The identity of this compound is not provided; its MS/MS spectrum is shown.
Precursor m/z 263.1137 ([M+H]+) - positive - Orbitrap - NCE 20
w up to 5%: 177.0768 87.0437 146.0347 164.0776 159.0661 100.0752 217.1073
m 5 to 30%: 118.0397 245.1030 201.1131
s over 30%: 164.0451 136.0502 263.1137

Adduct [M+H]+ -> M = 263.1137 - 1.0073 = 262.1064 Da
A 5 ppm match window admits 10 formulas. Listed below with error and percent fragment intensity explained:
C12H14N4O3 -0.6 ppm, 99%
C12H22O2S2 +1.2 ppm, 10%
C7H15ClN8O +2.6 ppm, 57%
C7H17F3N4OS -4.2 ppm, 7%
The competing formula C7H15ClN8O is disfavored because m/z 201.1131, explained by C12H14N4O3 as C11H13N4+, is not a subformula ion of it.
Fragment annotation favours C12H14N4O3, with a -0.6 ppm error and RDBE of 8.
Reading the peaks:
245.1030 C12H13N4O2+, loss of water (H2O)
201.1131 C11H13N4+, loss of CH2O3
177.0768 C8H9N4O+, loss of C4H6O2
118.0397 C6H4N3+, loss of C6H11NO3
Solution: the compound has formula C12H14N4O3 and SMILES CN(CCCC(=O)O)C(=O)c1ncnc2[nH]ccc12.
